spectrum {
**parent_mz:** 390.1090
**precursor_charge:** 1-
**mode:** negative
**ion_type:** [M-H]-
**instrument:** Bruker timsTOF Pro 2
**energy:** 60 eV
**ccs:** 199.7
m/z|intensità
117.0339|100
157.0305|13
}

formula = C21H17N3O5
fragments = 157.0305 C10H5O2-, 117.0339 C8H5O-
smiles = c1(=O)oc2ccccc2cc1C(=O)Nc1nonc1-c1ccc(OCCC)cc1
